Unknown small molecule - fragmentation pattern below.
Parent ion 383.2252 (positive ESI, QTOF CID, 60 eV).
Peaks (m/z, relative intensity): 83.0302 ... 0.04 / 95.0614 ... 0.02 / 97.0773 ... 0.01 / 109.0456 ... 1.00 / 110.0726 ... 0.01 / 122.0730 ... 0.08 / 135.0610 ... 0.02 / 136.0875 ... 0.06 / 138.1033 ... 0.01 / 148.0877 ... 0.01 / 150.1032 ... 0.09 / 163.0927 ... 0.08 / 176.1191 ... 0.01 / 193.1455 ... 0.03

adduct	[M+H]+
neutral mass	382.2169
precursor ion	C22H28FN4O+
fragments	163.0927 C11H12F+; 136.0875 C7H10N3+; 109.0456 C7H6F+
diagnostic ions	109.0456 = fluorobenzyl
formula	C22H27FN4O
rdbe	11
groups	amide; benzene ring; aryl fluoride
smiles	Cc1ccc(N2CCCN(C(=O)C3(c4cccc(F)c4)CCCC3)CC2)nn1
